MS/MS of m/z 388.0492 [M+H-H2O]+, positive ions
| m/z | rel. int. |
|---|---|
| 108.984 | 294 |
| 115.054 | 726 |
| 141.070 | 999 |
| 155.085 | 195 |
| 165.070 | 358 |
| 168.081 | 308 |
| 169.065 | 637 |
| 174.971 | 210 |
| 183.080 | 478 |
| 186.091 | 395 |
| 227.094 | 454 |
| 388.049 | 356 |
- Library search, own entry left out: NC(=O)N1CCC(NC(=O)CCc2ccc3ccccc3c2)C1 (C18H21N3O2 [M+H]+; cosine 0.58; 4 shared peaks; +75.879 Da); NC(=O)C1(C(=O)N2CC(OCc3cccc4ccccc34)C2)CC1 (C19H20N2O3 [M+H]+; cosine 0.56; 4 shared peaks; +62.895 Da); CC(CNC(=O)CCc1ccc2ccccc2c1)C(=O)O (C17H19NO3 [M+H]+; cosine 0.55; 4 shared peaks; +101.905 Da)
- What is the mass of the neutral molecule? 405.0535
- What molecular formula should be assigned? C20H17Cl2NO4
- Assign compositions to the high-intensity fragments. 227.094 C14H13NO2+; 186.091 C12H12NO+; 169.065 C12H9O+; 141.070 C11H9+; 115.054 C9H7+
- Please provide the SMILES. O=C(COc1ccc(Cl)cc1Cl)NCC(O)c1ccc(-c2ccco2)cc1
- Instrument: Orbitrap ID-X, MSn scans merged into one pseudo-MS2
- Which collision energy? merged NCE 20/30/40/60
